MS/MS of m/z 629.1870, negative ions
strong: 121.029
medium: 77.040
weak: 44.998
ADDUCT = [M+HCOO]-
NEUTRAL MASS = 584.1894
FORMULA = C30H32O12
FRAGMENTS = 121.029 C7H5O2-; 77.040 C6H5-; 44.998 CHO2-
NP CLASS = Terpenoids; Monoterpenoids
GROUPS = ester; lactone; alcohol; glycoside; benzene ring
NAME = Benzoylalbiflorin
SMILES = CC12CC(O)C3CC1(OC1OC(COC(=O)c4ccccc4)C(O)C(O)C1O)C3(COC(=O)c1ccccc1)C(=O)O2
REPORTED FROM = Paeonia lactiflora, Paeonia veitchii, Paeonia delavayi
INSTRUMENT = Orbitrap ID-X, MSn scans merged into one pseudo-MS2
COLLISION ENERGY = NCE 20/30/40/60 merged
